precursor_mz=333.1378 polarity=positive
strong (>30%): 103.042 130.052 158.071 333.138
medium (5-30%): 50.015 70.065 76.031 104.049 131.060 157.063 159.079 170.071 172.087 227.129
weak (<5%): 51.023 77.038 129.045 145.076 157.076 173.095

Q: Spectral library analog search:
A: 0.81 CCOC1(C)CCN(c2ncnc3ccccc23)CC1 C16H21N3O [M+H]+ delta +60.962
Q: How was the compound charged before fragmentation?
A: [M+H]+
Q: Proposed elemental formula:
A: C16H20N4O2S
Q: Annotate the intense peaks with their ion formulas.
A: 172.087 C10H10N3+; 159.079 C9H9N3+; 158.071 C9H8N3+; 157.063 C9H7N3+; 130.052 C8H6N2+
Q: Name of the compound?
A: N-methyl-N-[1-(quinazolin-4-yl)pyrrolidin-3-yl]cyclopropanesulfonamide
Q: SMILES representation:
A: CN(C1CCN(c2ncnc3ccccc23)C1)S(=O)(=O)C1CC1
Q: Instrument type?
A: Orbitrap ID-X, MSn scans merged into one pseudo-MS2
Q: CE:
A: stepped or merged NCE 20/40/45/60
